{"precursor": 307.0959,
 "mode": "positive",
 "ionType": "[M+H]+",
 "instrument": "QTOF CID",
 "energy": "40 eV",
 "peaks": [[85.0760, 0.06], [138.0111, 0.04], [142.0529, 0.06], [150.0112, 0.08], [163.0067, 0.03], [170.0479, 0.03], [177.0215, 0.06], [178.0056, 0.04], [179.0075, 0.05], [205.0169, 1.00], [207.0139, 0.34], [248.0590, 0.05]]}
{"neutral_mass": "306.0884", "formula": "C14H15ClN4O2", "fragments": "205.0169 C10H6ClN2O+; 177.0215 C9H6ClN2+; 142.0529 C9H6N2+", "smiles": "C(C)(=O)NCCNC(=O)c1cnn(-c2ccc(Cl)cc2)c1"}
